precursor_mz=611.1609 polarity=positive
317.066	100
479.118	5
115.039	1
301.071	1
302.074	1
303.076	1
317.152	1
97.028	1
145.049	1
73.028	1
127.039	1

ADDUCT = [M+H]+
CANDIDATE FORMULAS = C22H32F5N2O8PS (-0.1 ppm), C27H30O16 (+0.4 ppm), C22H28Cl2F4N10S (+0.6 ppm); 506 CHNOPSFCl formulas within 5 ppm
FORMULA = C27H30O16
GROUPS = phenol; alcohol; methoxy; glycoside; benzene ring
SMILES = COc1cc(O)c2c(=O)c(OC3OC(CO)C(O)C(O)C3OC3OCC(O)C(O)C3O)c(-c3ccc(O)c(O)c3)oc2c1
INSTRUMENT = Orbitrap ID-X
COLLISION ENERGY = 15% (normalized)
